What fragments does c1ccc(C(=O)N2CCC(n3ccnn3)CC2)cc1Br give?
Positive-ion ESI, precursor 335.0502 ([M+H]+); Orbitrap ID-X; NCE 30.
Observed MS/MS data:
#mz, relative abundance [%]
182.944, 100
211.971, 11
266.017, 90
